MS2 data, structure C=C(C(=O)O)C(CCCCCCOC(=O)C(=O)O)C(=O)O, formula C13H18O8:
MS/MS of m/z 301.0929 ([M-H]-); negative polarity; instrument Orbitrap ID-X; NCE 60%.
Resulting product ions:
185.118 280 C10H17O3-
139.113 999 C9H15O-
44.998 864 CHO2-
